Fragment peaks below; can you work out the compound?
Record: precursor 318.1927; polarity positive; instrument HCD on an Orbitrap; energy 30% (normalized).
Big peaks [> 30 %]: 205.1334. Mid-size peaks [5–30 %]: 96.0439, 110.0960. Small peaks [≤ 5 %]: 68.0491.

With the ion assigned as [M+H]+, the free molecule has mass 318.1927 - 1.0073 = 317.1854.
10 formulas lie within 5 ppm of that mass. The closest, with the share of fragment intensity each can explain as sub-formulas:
C16H23N5O2 +0.8 ppm, 100%
C13H27ClF3N3 +2.7 ppm, 81%
C11H24ClN9 +3.5 ppm, 89%
C11H23F4N5O +4.9 ppm, 81%
Final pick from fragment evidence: C16H23N5O2, at +0.8 ppm, RDBE 8.
Explaining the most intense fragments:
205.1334 C12H17N2O+, loss of C4H7N3O
110.0960 C7H12N+, loss of C9H12N4O2
96.0439 C5H6NO+, loss of C11H18N4O
68.0491 C4H6N+, loss of C12H18N4O2
Suggested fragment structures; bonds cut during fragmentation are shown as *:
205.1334 *C1CC2CCC(C1)N2Cc1coc(C)n1
110.0960 *C1CC2CCC(C1)N2*
96.0439 *Cc1coc(C)n1
With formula C16H23N5O2, the structure that explains the spectrum is COCc1cn(C2CC3CCC(C2)N3Cc2coc(C)n2)nn1.
